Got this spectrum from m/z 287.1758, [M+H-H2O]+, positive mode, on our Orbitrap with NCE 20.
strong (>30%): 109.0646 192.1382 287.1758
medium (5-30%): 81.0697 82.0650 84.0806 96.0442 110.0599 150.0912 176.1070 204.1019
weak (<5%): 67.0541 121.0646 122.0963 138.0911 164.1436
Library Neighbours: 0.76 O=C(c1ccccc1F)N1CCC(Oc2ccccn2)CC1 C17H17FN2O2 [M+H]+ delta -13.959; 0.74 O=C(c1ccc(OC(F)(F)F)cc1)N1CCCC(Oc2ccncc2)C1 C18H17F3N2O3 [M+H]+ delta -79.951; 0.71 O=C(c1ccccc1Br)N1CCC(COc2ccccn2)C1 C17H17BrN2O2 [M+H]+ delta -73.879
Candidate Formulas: C10H24N8OS (-1.0 ppm), C17H24N2O3 (+1.3 ppm), C12H25ClN6O (+4.1 ppm), C11H25N6O2P (+4.7 ppm), C16H29ClO3 (-4.7 ppm); 8 CHNOPSFCl formulas within 5 ppm
Formula: C17H24N2O3
Fragments: 204.1019 C12H14NO2+, 192.1382 C12H18NO+, 150.0912 C9H12NO+, 110.0599 C6H8NO+, 109.0646 C7H9O+, 96.0442 C5H6NO+, 84.0806 C5H10N+, 81.0697 C6H9+
Groups: amide, alcohol, pyridine, piperidine
Smiles: CC(O)(CC(=O)N1CCC(Oc2ccccn2)CC1)C1CC1
